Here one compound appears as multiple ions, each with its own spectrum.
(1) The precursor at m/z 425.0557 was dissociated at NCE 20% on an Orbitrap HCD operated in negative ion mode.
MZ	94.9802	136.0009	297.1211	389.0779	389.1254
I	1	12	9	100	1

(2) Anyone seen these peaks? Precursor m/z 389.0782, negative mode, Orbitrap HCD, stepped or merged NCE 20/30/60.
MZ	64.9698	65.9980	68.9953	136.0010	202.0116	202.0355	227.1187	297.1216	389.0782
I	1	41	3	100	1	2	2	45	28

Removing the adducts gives 390.0863 from 425.0557 as [M+Cl]-, 390.0855 from 389.0782 as [M-H]-.
FORMULA	C16H17F3N2O4S
FRAGMENTS	from the [M+Cl]- precursor, 389.0779 C16H16F3N2O4S-; 136.0009 C4HF3NO-
SMILES	O=S(=O)(NCCC1=CCCCC1)c1ccc(-c2cc(C(F)(F)F)on2)o1
NAME	N-[2-(CYCLOHEX-1-EN-1-YL)ETHYL]-5-[5-(TRIFLUOROMETHYL)-1,2-OXAZOL-3-YL]FURAN-2-SULFONAMIDE
